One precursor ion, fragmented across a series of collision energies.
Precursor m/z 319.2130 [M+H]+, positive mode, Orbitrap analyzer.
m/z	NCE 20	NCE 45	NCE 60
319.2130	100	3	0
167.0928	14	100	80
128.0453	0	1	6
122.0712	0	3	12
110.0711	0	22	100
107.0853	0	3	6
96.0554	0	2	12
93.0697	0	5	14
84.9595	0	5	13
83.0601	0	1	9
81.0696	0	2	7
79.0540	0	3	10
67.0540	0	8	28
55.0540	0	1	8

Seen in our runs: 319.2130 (C17H27N4O2+) tops the low-energy scan, 110.0711 (C5H8N3+) tops the high-energy scan.
Deduce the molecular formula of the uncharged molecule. C17H26N4O2. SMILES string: CN1CCn2nc(NC(=O)CCC3CCCCCC3)cc2C1=O. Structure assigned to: 3-cycloheptyl-N-{5-methyl-4-oxo-4H,5H,6H,7H-pyrazolo[1,5-a]pyrazin-2-yl}propanamide.
